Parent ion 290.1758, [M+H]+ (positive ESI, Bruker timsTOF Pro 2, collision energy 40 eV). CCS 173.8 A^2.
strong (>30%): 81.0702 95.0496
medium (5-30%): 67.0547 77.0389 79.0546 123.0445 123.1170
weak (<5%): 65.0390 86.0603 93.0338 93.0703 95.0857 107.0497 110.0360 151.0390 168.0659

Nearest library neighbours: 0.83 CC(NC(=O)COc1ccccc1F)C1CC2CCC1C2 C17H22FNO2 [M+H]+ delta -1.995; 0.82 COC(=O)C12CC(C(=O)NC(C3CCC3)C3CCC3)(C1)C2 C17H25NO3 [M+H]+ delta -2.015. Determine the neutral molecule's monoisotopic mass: 289.1678. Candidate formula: C17H23NO3. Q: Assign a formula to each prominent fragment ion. 123.1170 C9H15+; 123.0445 C7H7O2+; 95.0496 C6H7O+; 93.0338 C6H5O+; 81.0702 C6H9+; 79.0546 C6H7+; 77.0389 C6H5+; 67.0547 C5H7+. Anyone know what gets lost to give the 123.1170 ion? C8H9NO3. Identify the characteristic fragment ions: 77.0389 = phenyl. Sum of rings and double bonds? 7. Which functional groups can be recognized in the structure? amide, phenol, benzene ring. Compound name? N-(1-{bicyclo[2.2.1]heptan-2-yl}ethyl)-2-(2-hydroxyphenoxy)acetamide. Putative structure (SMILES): CC(NC(=O)COc1ccccc1O)C1CC2CCC1C2.
